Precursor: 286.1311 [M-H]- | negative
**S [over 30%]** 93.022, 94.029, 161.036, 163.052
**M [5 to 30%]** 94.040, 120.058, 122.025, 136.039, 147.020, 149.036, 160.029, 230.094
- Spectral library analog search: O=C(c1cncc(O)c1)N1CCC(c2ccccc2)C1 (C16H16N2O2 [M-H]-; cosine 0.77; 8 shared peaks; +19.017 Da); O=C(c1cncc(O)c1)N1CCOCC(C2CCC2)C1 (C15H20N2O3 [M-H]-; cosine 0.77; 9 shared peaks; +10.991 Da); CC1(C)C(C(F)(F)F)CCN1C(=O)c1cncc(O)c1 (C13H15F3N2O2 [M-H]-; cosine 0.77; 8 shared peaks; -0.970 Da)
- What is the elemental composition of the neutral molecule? C14H17N5O2
- Substructures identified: amide, pyridine, piperidine
- Canonical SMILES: Cn1cnnc1C1CCN(C(=O)c2cncc(O)c2)CC1
- Which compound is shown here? 5-[4-(4-methyl-4H-1,2,4-triazol-3-yl)piperidine-1-carbonyl]pyridin-3-ol
- MS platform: Bruker timsTOF Pro 2
- CE: 60 eV
- Collision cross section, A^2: 173.0
